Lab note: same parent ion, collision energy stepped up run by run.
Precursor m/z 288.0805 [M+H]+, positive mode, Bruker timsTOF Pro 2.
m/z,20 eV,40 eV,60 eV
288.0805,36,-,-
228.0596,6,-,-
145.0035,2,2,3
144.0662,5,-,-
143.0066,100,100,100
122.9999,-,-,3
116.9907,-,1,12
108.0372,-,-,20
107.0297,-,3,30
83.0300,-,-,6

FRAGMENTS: 143.0066 C7H5ClF+; 108.0372 C7H5F+; 107.0297 C7H4F+
FORMULA: C13H15ClFNO3
SMILES: COC(=O)C1CN(Cc2ccc(Cl)cc2F)CCO1
